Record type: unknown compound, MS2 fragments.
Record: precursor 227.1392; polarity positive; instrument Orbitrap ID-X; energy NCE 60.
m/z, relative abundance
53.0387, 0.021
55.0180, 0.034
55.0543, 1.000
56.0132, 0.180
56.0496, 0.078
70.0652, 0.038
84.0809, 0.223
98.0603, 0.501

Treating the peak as [M+H]+ leaves a neutral of 227.1392 - 1.0073 = 226.1319 Da.
Entry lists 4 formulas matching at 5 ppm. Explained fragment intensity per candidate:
C11H18N2O3 +0.8 ppm, 100%
C9H20F2N2S +1.8 ppm, 65%
C8H19FN2O4 -4.3 ppm, 0%
Unlike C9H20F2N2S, C11H18N2O3 can explain m/z 98.0603, namely as C5H8NO+.
The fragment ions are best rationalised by C11H18N2O3 (delta +0.8 ppm, RDBE 4).
So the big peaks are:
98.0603 C5H8NO+, loss of C6H11NO2
84.0809 C5H10N+, loss of C6H9NO3; tetrahydropyridinium (piperidine type)
70.0652 C4H8N+, loss of C7H11NO3; pyrrolinium (proline/pyrrolidine immonium)
56.0496 C3H6N+, loss of C8H13NO3
56.0132 C2H2NO+, loss of C9H17NO2
55.0543 C4H7+, loss of C7H12N2O3
55.0180 C3H3O+, loss of C8H16N2O2
Answer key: 1-(pyrrolidine-1-carbonyl)piperidine-3-carboxylic acid (C11H18N2O3); SMILES O=C(O)C1CCCN(C(=O)N2CCCC2)C1
